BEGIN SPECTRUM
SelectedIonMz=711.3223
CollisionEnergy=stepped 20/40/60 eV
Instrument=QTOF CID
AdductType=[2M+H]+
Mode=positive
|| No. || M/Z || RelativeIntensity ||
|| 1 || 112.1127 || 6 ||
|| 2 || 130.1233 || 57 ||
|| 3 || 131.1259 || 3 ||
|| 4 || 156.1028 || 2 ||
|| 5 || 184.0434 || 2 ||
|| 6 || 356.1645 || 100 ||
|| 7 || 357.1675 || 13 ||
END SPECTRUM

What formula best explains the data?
C16H25N3O4S
Peak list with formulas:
130.1233 C7H16NO+, 112.1127 C7H14N+
Candidate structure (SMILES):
CCC1CN(C(=O)NCc2cccc(NS(C)(=O)=O)c2)CC(C)O1
